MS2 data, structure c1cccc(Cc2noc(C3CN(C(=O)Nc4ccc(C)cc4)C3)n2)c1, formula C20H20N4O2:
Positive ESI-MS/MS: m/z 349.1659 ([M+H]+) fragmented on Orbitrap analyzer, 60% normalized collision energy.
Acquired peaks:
{"ions": [[55.0176, 98, "C3H3O+"], [91.0538, 999, "C7H7+"], [106.0648, 90, "C7H8N+"], [117.0569, 51, "C8H7N+"], [133.0756, 351, "C8H9N2+"], [134.0596, 21, "C8H8NO+"]]}
